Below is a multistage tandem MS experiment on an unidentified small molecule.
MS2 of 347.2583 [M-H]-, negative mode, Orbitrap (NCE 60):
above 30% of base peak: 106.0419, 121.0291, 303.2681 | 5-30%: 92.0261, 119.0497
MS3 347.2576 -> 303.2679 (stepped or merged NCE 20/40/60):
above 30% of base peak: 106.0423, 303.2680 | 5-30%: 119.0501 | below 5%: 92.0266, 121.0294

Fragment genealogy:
C22H35O3- -(CO2)-> C21H35O-
What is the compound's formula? C22H36O3
Into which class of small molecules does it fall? Benzenoids > Benzene and substituted derivatives > Benzoic acids and derivatives
Structural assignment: CCCCCCCCCCCCCCCc1cccc(O)c1C(=O)O
Which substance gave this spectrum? Anacardic acid
